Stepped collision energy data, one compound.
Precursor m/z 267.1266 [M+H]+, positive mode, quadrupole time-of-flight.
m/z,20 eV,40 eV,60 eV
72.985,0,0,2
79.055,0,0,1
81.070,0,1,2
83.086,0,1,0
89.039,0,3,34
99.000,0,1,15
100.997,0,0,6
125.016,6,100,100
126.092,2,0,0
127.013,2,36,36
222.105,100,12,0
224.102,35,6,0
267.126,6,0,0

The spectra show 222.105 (C13H17ClN+) as the strongest signal at low energy, with 125.016 (C7H6Cl+) taking its place at high energy.
Question: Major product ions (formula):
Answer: 222.105 C13H17ClN+; 125.016 C7H6Cl+; 89.039 C7H5+
Question: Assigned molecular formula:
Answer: C14H19ClN2O
Question: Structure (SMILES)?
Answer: NC(=O)C1(NCc2cccc(Cl)c2)CCCCC1
